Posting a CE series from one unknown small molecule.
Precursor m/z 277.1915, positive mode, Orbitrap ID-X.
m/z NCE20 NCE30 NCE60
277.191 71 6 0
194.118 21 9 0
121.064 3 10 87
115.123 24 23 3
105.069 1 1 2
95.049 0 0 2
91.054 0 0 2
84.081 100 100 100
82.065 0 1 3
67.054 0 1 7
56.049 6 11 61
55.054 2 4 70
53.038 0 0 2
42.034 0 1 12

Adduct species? [M+H]+
Major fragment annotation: 194.118 C11H16NO2+, 121.064 C8H9O+, 115.123 C6H15N2+, 84.081 C5H10N+, 56.049 C3H6N+, 55.054 C4H7+, 42.034 C2H4N+
Which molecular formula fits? C16H24N2O2
Please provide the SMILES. C(=O)(CCc1ccc(OC)cc1)N(C)C1CCNCC1
